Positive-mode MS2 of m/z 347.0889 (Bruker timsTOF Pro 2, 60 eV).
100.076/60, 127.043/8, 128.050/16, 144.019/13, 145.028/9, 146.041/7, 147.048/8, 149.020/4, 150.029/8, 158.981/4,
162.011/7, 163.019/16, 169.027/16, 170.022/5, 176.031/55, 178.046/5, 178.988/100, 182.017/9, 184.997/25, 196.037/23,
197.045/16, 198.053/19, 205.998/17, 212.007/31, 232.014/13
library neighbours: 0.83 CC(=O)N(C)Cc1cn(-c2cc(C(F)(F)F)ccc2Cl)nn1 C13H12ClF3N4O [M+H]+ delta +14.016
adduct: [M+H]+
candidate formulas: C14H14ClF3N4O (+2.3 ppm), C16H20ClFO3S (+3.0 ppm), C9H14F4N6O2S (-5.4 ppm), C14H20Cl2N4S (+8.8 ppm); 109 CHNOPSFCl formulas within 10 ppm
formula: C14H14ClF3N4O
fragments: 178.988 C7H3ClF3+; 158.981 C7H2ClF2+; 100.076 C5H10NO+
diagnostic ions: 100.076 = methylene-morpholinium
smiles: FC(F)(F)c1ccc(Cl)c(-n2cc(CN3CCOCC3)nn2)c1
